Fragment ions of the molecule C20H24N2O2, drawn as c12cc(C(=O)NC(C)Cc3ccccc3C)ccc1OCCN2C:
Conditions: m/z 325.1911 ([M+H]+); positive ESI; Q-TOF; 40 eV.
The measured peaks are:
{"mz_values": [105.071, 120.082, 122.061, 133.102, 135.069, 148.077, 150.092, 176.071], "intensity_values": [100, 18, 4, 4, 12, 21, 50, 31], "ann": ["C8H9+", "C8H10N+", "C7H8NO+", "C10H13+", "C8H9NO+", "C9H10NO+", "C9H12NO+", "C10H10NO2+"]}
CCS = 178.2
